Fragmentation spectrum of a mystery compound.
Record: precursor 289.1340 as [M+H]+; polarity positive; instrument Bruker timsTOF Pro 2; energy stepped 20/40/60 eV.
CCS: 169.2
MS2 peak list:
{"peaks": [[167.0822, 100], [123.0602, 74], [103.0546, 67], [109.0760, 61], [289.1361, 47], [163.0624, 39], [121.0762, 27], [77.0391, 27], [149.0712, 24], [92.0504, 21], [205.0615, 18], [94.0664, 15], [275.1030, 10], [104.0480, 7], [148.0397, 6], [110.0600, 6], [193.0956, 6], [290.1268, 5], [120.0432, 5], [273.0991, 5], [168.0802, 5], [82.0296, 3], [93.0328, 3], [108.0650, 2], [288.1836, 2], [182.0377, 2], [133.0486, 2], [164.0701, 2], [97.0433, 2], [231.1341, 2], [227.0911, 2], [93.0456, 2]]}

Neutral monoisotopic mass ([M+H]+): 289.1340 - 1.0073 = 288.1267 Da
Mass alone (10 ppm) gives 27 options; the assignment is C16H17FN2O2, error -2.4 ppm, RDBE 9.
Fragment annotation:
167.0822 C8H11N2O2+, loss of C8H7F
163.0624 C9H9NO2+, loss of C7H9FN
123.0602 C8H8F+, loss of C8H10N2O2
109.0760 C6H9N2+, loss of C10H9FO2
103.0546 C8H7+, loss of C8H11FN2O2
Observed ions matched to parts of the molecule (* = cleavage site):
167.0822 *Nc1cccc(NC(=O)CO)c1
123.0602 *C(C)c1cccc(F)c1
109.0760 *Nc1cccc(N*)c1
103.0546 *c1cccc(C(*)C)c1
With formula C16H17FN2O2, the structure that explains the spectrum is CC(Nc1cccc(NC(=O)CO)c1)c1cccc(F)c1.
